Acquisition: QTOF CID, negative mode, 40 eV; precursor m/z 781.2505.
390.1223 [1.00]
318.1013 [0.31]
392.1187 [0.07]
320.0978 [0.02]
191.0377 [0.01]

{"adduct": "[2M-H]-", "neutral_mass": "391.1299", "formula": "C19H22ClN3O4", "fragments": "390.1223 C19H21ClN3O4-; 318.1013 C16H17ClN3O2-", "groups": "carboxylic acid, amide, benzene ring, pyrazole, aryl chloride", "smiles": "Cc1nn(-c2ccc(Cl)cc2)cc1C(=O)N(CCC(=O)O)CC1CCCO1", "name": "3-{1-[1-(4-chlorophenyl)-3-methyl-1H-pyrazol-4-yl]-N-[(oxolan-2-yl)methyl]formamido}propanoic acid"}
